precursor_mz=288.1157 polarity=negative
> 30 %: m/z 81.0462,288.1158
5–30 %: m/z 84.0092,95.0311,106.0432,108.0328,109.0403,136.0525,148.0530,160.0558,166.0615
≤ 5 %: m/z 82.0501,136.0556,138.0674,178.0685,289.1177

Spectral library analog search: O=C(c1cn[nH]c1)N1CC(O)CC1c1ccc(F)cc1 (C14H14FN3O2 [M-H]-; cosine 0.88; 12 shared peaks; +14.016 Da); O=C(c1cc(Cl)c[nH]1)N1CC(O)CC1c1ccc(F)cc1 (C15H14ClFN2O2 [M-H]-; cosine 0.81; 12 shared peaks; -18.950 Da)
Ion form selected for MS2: [M-H]-
Give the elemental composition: C15H16FN3O2
What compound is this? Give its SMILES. Cc1[nH]ncc1C(=O)N1CC(O)CC1c1ccc(F)cc1
Proposed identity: 5-(4-fluorophenyl)-1-(5-methyl-1H-pyrazole-4-carbonyl)pyrrolidin-3-ol
Which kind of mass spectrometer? Bruker timsTOF Pro 2
Collision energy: 40 eV
CCS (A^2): 171.3
